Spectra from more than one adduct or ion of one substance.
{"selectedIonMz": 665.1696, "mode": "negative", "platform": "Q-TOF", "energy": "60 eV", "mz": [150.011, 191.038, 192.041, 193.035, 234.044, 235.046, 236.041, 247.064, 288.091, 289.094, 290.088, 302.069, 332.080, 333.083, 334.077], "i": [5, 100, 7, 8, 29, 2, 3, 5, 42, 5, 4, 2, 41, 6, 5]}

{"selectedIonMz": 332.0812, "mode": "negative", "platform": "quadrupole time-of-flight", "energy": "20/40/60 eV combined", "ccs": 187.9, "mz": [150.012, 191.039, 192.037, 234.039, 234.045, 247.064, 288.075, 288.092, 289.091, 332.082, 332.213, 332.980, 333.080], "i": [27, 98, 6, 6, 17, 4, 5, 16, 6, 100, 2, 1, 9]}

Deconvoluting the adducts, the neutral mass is 333.0884 from 665.1696 as [2M-H]-, 333.0885 from 332.0812 as [M-H]-.
1. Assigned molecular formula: C16H16ClN3O3
2. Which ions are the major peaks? from the [M-H]- precursor, 288.092 C15H15ClN3O-; 247.064 C13H12ClN2O-; 234.045 C11H9ClN3O-; 191.039 C10H8ClN2-
3. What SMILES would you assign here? Cc1nn(-c2ccc(Cl)cc2)cc1C(=O)N1CCC(C(=O)O)C1
